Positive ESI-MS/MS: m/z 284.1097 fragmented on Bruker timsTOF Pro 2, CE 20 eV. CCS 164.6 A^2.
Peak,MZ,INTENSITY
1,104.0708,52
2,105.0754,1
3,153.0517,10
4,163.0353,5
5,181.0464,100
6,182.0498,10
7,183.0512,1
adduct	[M+H]+
neutral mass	283.1020
formula	C14H15F2NO3
fragments	181.0464 C10H7F2O+, 163.0353 C10H5F2+, 153.0517 C9H7F2+, 104.0708 C4H10NO2+
rdbe	7
groups	carboxylic acid, amide, benzene ring, aryl fluoride
smiles	CCN(CC(=O)O)C(=O)C1CC1c1ccc(F)c(F)c1
name	2-{1-[2-(3,4-difluorophenyl)cyclopropyl]-N-ethylformamido}acetic acid
